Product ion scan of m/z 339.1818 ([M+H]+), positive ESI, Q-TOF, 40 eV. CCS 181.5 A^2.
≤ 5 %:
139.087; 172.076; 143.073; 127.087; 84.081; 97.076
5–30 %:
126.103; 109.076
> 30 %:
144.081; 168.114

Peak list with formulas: 168.114 C8H14N3O+; 144.081 C10H10N+; 139.087 C7H11N2O+; 126.103 C6H12N3+; 109.076 C6H9N2+. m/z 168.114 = C8H14N3O+. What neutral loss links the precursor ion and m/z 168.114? C11H9NO. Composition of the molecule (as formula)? C19H22N4O2. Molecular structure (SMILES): Cc1nc(C2CCCN(C(=O)Cc3c[nH]c4c(C)cccc34)C2)no1.
